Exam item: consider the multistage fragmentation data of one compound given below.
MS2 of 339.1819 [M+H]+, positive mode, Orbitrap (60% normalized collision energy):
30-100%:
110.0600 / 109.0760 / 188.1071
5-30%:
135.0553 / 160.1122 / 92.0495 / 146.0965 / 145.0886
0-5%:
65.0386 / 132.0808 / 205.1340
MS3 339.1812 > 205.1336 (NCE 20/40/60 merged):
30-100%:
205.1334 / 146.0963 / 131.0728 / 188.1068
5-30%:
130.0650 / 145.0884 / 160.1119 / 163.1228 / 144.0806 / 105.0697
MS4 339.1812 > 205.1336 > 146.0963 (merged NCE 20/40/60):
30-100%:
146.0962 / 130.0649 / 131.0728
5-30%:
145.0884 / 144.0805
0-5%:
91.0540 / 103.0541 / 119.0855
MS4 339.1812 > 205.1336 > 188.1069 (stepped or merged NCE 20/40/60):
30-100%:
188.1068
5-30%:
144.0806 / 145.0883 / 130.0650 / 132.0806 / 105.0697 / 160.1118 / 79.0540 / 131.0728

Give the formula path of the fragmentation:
C19H23N4O2+ -(C7H6N2O)-> C12H17N2O+ -(C2H5NO)-> C10H12N+
C19H23N4O2+ -(C7H6N2O)-> C12H17N2O+ -(H3N)-> C12H14NO+
- Provide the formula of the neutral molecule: C19H22N4O2
- Identify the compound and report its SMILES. Cc1ccc(N2CC(NC(=O)NCc3ccccn3)CC2=O)cc1C
